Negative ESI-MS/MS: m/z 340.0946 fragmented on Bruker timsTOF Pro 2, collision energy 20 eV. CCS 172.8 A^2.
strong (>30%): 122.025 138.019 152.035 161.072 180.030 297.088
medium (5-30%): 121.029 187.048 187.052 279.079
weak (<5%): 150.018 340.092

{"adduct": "[M-H]-", "formula": "C17H15N3O5", "precursor_ion": "C17H14N3O5-", "smiles": "NC(=O)C1Cc2ccccc2N1C(=O)COc1ccc([N+](=O)[O-])cc1", "name": "(2S)-1-[2-(4-nitrophenoxy)acetyl]-2,3-dihydro-1H-indole-2-carboxamide"}
